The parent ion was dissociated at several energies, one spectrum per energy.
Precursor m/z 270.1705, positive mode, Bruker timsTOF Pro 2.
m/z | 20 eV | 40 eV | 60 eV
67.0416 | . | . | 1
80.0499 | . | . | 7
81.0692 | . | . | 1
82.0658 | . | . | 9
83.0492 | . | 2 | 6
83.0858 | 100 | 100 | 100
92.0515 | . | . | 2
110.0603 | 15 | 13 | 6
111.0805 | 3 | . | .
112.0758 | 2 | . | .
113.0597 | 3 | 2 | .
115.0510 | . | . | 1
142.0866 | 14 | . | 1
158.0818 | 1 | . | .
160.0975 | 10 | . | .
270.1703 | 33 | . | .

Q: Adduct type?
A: [M+H]+
Q: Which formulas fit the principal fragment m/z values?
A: 142.0866 C7H12NO2+, 110.0603 C6H8NO+, 83.0858 C6H11+
Q: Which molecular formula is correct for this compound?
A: C14H23NO4
Q: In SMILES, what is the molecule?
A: COCC1(C(=O)O)CCN(C(=O)C2(C)CCCC2)C1
Q: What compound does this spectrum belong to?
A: 3-(methoxymethyl)-1-(1-methylcyclopentanecarbonyl)pyrrolidine-3-carboxylic acid
